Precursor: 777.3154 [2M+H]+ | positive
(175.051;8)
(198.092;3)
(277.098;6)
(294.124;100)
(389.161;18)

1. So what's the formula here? C22H20N4O3
2. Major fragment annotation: 389.161 C22H21N4O3+, 294.124 C17H16N3O2+, 277.098 C17H13N2O2+, 175.051 C9H7N2O2+
3. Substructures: amide, benzene ring, pyridine, furan, pyrazole
4. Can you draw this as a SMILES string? Cn1cc(C(=O)NCc2ccc(Cn3ccccc3=O)cc2)c(-c2ccoc2)n1
5. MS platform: Bruker timsTOF Pro 2
6. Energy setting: 40 eV
7. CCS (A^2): 256.4
